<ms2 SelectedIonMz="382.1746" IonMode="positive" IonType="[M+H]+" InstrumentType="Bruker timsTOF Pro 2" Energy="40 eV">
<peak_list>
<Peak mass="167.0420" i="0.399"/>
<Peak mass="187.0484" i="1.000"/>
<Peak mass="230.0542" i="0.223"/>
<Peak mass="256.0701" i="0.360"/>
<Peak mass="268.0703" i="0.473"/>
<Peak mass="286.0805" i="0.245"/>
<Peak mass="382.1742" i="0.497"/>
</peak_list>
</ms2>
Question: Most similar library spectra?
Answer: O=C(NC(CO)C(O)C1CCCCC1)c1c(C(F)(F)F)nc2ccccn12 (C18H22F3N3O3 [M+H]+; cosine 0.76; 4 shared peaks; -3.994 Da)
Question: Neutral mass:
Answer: 381.1664
Question: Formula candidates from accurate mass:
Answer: C19H22F3N3O2 (+2.4 ppm), C11H21F2N9O4 (-3.0 ppm), C13H24FN5O7 (+3.5 ppm); 80 CHNOPSFCl formulas within 10 ppm
Question: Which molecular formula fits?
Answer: C19H22F3N3O2
Question: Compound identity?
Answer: N-{1-oxaspiro[5.5]undecan-4-yl}-2-(trifluoromethyl)imidazo[1,2-a]pyridine-3-carboxamide
Question: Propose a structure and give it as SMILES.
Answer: O=C(NC1CCOC2(CCCCC2)C1)c1c(C(F)(F)F)nc2ccccn12
